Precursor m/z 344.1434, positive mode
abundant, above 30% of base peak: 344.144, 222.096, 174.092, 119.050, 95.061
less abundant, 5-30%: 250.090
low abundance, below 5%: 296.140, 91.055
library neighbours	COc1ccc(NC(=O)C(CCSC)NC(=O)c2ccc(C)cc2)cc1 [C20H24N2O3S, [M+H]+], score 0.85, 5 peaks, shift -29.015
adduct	[M+H]+
candidate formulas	C13H24F2NO5P (+0.3 ppm), C18H21N3O2S (+2.0 ppm), C17H23ClFNO3 (+3.1 ppm); 60 CHNOPSFCl formulas within 10 ppm
formula	C18H21N3O2S
fragments	222.096 C12H16NOS+; 119.050 C8H7O+; 95.061 C5H7N2+
smiles	CSCCC(NC(=O)c1cccc(C)c1)C(=O)Nc1cccnc1
instrument	Bruker timsTOF Pro 2
collision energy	20 eV
ccs	189.8
